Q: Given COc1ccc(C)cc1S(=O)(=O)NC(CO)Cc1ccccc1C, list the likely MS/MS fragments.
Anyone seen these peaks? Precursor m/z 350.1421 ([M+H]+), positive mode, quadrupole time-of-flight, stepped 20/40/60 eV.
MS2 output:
77.0394: 159; 79.0550: 56; 91.0549: 598; 93.0705: 128; 103.0548: 61; 105.0704: 786; 109.0654: 29; 115.0550: 24; 116.0623: 45; 119.0863: 35; 121.0653: 35; 129.0708: 23; 131.0860: 564; 137.0604: 71; 185.0273: 1000; 202.0537: 74
